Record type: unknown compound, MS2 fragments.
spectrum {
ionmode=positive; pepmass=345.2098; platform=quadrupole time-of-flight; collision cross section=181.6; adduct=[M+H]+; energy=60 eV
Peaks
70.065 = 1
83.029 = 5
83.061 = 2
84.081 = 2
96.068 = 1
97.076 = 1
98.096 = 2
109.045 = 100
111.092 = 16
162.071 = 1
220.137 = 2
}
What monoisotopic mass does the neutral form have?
344.2012
Formula, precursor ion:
C19H26FN4O+
Fragment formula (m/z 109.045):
C7H6F+
List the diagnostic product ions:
109.045 = fluorobenzyl
Which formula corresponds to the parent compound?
C19H25FN4O
Rings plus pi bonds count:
9
Annotated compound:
1-[1-(3-cyclopropyl-1,2,4-oxadiazol-5-yl)ethyl]-4-[(4-fluorophenyl)methyl]-2-methylpiperazine
2D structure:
CC1CN(Cc2ccc(F)cc2)CCN1C(C)c1nc(C2CC2)no1
